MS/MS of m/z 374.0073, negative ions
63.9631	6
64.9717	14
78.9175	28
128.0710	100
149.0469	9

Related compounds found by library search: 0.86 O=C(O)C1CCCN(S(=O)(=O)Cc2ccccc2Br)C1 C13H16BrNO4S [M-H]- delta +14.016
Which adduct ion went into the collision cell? [M-H]-
Monoisotopic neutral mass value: 375.0140
What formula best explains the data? C14H18BrNO4S
Structure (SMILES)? O=C(O)C1CCN(S(=O)(=O)CCc2ccccc2Br)CC1
Which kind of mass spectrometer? Bruker timsTOF Pro 2
CE: 60 eV
CCS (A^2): 174.5
